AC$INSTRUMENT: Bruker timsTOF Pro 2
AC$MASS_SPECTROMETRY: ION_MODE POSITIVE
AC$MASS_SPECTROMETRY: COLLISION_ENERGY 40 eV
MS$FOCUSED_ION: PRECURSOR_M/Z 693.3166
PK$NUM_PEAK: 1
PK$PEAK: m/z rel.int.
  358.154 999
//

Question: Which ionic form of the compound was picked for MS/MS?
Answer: [2M+Na]+
Question: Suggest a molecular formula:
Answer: C20H21N3O2
Question: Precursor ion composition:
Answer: C40H42N6NaO4+
Question: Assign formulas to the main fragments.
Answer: 358.154 C20H21N3NaO2+
